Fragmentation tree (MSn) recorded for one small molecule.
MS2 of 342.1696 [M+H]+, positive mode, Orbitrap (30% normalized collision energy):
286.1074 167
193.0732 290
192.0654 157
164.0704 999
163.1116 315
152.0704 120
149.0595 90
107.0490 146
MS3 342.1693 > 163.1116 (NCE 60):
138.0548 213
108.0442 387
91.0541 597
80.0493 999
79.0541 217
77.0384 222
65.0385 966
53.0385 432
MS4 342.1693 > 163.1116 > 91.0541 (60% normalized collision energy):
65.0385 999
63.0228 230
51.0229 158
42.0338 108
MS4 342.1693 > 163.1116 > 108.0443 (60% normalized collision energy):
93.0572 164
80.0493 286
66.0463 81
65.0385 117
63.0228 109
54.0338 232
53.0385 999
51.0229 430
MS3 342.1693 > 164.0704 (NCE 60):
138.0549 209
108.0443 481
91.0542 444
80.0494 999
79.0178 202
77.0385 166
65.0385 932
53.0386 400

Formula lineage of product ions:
C20H24NO4+ -(C9H9NO3)-> C11H15O+ -(C4H8O)-> C7H7+
C20H24NO4+ -(C11H14O2)-> C9H10NO2+
Formula: C20H23NO4
Smiles: CCC(C)c1ccc(OCC(=O)Nc2ccc3c(c2)OCCO3)cc1
